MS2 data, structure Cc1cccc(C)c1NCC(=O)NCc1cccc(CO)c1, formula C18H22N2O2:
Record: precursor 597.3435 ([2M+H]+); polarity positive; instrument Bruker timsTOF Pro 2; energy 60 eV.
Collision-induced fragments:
134.0971 (100); 121.0886 (31); 236.1436 (22); 281.1653 (13); 188.1098 (3)
CCS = 227.8
